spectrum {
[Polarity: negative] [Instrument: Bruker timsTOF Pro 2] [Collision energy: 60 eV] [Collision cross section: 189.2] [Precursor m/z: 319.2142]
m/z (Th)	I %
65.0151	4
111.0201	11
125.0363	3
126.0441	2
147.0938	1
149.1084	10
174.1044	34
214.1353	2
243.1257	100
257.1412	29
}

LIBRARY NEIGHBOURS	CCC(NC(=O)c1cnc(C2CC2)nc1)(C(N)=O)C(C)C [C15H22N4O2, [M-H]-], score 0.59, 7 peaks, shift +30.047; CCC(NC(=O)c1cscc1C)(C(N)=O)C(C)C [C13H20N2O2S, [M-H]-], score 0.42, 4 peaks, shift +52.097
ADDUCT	[M-H]-
NEUTRAL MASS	320.2212
FORMULA	C17H28N4O2
PRECURSOR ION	C17H27N4O2-
SMILES	N(C(=O)c1cc(C2CCCCC2)n[nH]1)C(CC)(C(N)=O)C(C)C
